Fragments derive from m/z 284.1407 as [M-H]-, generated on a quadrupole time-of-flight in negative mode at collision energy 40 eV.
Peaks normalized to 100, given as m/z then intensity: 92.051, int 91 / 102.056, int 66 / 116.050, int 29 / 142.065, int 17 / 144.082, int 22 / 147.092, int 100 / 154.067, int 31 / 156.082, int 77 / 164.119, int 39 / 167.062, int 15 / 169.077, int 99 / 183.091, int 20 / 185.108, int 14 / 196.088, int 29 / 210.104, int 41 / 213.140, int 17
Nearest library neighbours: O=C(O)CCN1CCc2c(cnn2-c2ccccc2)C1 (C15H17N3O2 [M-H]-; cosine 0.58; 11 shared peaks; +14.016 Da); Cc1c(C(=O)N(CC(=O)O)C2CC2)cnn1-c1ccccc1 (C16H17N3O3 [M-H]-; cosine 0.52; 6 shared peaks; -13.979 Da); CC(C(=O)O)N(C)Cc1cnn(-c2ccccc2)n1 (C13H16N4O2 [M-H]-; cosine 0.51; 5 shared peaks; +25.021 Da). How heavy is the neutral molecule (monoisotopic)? 285.1477. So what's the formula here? C16H19N3O2. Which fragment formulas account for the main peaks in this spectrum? 210.104 C13H12N3-, 169.077 C11H9N2-, 164.119 C9H14N3-, 156.082 C11H10N-, 154.067 C11H8N-, 147.092 C9H11N2-, 102.056 C4H8NO2-, 92.051 C6H6N-. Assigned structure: O=C(O)C(CC)N1CCc2c(cnn2-c2ccccc2)C1.
